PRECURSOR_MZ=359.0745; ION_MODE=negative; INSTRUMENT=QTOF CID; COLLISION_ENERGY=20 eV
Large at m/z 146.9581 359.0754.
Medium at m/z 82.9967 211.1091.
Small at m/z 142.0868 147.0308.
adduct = [M-H]-
precursor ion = C14H19N2O5S2-
formula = C14H20N2O5S2
rdbe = 6
smiles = CN(CC(=O)NC1(C(=O)O)CCCCC1)S(=O)(=O)c1cccs1
